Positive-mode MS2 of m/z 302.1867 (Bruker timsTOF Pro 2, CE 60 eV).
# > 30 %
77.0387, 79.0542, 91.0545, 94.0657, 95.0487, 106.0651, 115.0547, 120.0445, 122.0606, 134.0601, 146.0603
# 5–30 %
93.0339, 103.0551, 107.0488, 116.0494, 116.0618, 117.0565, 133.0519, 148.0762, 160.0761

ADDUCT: [M+H]+
NEUTRAL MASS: 301.1790
PRECURSOR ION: C17H24N3O2+
FRAGMENTS: 146.0603 C9H8NO+; 134.0601 C8H8NO+; 122.0606 C7H8NO+; 120.0445 C7H6NO+; 95.0487 C6H7O+; 94.0657 C6H8N+; 91.0545 C7H7+; 77.0387 C6H5+
DIAGNOSTIC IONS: 77.0387 = phenyl
FORMULA: C17H23N3O2
RDBE: 8
GROUPS: aniline nitrogen, benzene ring
SMILES: CC(C)Cc1noc(CNc2ccccc2OCC2CC2)n1
